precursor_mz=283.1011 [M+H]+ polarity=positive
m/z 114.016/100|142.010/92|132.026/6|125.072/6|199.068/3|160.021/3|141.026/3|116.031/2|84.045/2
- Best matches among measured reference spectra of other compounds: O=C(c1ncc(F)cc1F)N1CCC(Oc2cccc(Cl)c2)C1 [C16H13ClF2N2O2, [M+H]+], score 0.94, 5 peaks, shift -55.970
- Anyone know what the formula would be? C12H12F2N4O2
- Which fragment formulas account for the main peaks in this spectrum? 199.068 C9H9F2N2O+; 142.010 C6H2F2NO+; 114.016 C5H2F2N+
- Predicted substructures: amide, pyridine, aryl fluoride
- Compound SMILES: Cc1noc(C(C)(C)NC(=O)c2ncc(F)cc2F)n1
- MS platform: Bruker timsTOF Pro 2
- Collision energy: 40 eV
